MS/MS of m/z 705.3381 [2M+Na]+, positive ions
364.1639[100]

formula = C19H23N3O3
instrument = Bruker timsTOF Pro 2
collision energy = 40 eV
ccs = 277.5
